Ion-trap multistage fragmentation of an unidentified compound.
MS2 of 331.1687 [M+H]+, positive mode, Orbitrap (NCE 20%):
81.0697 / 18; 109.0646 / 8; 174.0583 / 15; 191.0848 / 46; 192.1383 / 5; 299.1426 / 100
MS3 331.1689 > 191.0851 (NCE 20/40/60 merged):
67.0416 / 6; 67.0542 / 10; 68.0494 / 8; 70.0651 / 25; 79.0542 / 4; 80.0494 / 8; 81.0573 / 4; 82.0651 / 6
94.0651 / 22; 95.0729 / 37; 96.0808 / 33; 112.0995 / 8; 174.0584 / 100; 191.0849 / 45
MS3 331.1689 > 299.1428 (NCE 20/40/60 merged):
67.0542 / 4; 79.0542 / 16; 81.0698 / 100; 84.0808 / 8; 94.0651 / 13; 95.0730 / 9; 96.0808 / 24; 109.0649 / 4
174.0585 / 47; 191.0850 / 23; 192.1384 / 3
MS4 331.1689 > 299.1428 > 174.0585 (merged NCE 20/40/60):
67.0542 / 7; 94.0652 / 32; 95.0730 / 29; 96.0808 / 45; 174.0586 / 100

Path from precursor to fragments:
C15H27N2O4S+ -(C8H12O2)-> C7H15N2O2S+
C15H27N2O4S+ -(CH4O)-> C14H23N2O3S+ -(C7H11NO)-> C7H12NO2S+
{"formula": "C15H26N2O4S", "smiles": "COC1(CNC(=O)C2CC=CCC2)CCN(S(C)(=O)=O)CC1"}
